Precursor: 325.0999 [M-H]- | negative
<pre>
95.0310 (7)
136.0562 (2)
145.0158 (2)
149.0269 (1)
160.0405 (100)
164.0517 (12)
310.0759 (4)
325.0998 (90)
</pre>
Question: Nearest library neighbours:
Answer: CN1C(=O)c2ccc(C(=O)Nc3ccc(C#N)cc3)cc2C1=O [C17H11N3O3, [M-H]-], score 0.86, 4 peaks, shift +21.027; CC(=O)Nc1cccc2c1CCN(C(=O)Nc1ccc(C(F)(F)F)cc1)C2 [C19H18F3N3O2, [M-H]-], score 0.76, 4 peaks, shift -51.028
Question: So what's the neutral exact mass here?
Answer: 326.1067
Question: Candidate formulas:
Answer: C18H15FN2O3 (+1.6 ppm), C12H17F3N2O5 (-5.5 ppm), C14H24Cl2O4 (+6.2 ppm), C18H18ClF3 (+6.9 ppm); 63 CHNOPSFCl formulas within 10 ppm
Question: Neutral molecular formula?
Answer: C18H15FN2O3
Question: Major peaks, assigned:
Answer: 310.0759 C17H11FN2O3-; 164.0517 C9H7FNO-; 160.0405 C9H6NO2-; 95.0310 C6H4F-
Question: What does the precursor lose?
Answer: CH3 (a methyl radical) to 310.0759
Question: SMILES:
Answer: CC(NC(=O)c1ccc2c(c1)C(=O)N(C)C2=O)c1cccc(F)c1
Question: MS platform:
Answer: Bruker timsTOF Pro 2
Question: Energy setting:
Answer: stepped 20/40/60 eV
Question: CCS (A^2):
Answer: 180.2
